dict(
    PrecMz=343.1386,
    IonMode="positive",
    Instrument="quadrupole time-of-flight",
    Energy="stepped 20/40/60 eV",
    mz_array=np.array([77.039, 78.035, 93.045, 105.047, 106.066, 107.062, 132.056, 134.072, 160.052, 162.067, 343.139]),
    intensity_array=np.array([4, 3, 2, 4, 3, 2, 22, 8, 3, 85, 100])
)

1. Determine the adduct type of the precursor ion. [M+H]+
2. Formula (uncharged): C15H17F3N4O2
3. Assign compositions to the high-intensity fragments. 134.072 C7H8N3+; 132.056 C7H6N3+
4. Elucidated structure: Cc1[nH]nc2ncc(C(=O)N3CC(C(F)(F)F)OC(C)(C)C3)cc12
